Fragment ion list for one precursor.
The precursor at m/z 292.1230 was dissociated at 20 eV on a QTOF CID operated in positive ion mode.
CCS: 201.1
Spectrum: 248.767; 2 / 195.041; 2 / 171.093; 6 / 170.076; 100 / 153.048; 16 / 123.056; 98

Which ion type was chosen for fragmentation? [M+H]+
State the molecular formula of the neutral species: C13H17N5OS
Anyone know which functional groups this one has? amide, aniline nitrogen, pyrazole, thiazole
Resolved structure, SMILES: CCc1[nH]ncc1C(=O)NC1CCc2nc(N)sc2C1
What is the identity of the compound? N-[(6S)-2-amino-4,5,6,7-tetrahydro-1,3-benzothiazol-6-yl]-5-ethyl-1H-pyrazole-4-carboxamide
